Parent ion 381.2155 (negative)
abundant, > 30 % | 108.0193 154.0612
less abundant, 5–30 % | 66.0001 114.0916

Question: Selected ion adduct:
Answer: [M+HCOO]-
Question: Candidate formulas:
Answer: C15H33N2O4P (-1.5 ppm), C17H28N4O3 (+3.4 ppm), C12H29ClN8O (+6.0 ppm), C22H28N2O (-8.5 ppm); 18 CHNOPSFCl formulas within 10 ppm
Question: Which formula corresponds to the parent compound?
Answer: C17H28N4O3
Question: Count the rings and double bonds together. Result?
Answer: 6
Question: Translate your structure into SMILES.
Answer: C1CC(n2ncc(C(=O)OCC)c2N)CCN1C(=O)CCC(C)C
Question: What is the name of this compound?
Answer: ethyl 5-amino-1-[1-(4-methylpentanoyl)piperidin-4-yl]-1H-pyrazole-4-carboxylate
Question: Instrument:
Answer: Bruker timsTOF Pro 2
Question: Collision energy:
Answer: 60 eV
Question: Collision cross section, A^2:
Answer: 203.9
